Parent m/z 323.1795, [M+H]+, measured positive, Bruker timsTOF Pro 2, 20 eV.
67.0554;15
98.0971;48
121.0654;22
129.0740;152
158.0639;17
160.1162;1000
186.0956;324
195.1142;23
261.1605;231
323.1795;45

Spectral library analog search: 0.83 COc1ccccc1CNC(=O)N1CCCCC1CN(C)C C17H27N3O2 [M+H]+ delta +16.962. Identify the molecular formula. C17H26N2O2S. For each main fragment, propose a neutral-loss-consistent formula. 261.1605 C15H21N2O2+, 186.0956 C9H16NOS+, 160.1162 C8H18NS+. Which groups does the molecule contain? phenol, urea, thioether, benzene ring. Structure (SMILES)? CCSC1CCC(N(C)C(=O)NCCc2ccc(O)cc2)C1.
